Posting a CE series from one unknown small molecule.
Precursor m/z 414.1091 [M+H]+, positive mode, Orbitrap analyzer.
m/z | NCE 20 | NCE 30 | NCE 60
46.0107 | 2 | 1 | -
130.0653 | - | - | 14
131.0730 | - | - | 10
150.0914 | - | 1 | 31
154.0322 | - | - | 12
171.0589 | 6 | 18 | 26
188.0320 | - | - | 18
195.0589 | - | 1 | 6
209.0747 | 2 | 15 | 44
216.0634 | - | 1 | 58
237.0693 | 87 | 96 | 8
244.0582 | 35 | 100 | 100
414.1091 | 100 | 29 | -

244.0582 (C11H9F3NO2+) becomes the base peak at high energy, while 414.1091 (C18H19F3N3O3S+) holds that role at low energy.
Peak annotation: 244.0582 C11H9F3NO2+, 237.0693 C11H13N2O2S+, 216.0634 C10H9F3NO+, 209.0747 C10H13N2OS+, 188.0320 C8H5F3NO+, 171.0589 C7H11N2OS+, 154.0322 C7H8NOS+, 150.0914 C9H12NO+
Which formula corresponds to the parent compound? C18H18F3N3O3S
Structure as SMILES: CC(C)c1cc(=O)n2c(n1)SCC2CC(=O)Nc1ccc(OC(F)(F)F)cc1
